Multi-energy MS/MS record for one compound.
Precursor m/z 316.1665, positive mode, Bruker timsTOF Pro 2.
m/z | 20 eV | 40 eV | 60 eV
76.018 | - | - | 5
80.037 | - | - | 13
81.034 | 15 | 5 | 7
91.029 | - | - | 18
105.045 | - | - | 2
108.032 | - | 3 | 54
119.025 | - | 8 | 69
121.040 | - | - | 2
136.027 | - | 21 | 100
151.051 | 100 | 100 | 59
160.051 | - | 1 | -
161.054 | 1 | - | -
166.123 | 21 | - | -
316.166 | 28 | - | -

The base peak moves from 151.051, C7H7N2O2+, at the lowest energy to 136.027, C6H4N2O2+, at the highest.
Give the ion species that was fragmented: [M+H]+
Which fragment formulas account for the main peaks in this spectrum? 166.123 C10H16NO+, 151.051 C7H7N2O2+, 136.027 C6H4N2O2+, 119.025 C6H3N2O+, 108.032 C5H4N2O+, 91.029 C5H3N2+, 81.034 C5H5O+, 80.037 C4H4N2+
Elemental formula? C17H21N3O3
Tentative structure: COc1ccc(NC(=O)N(Cc2ccco2)C2CCCC2)cn1
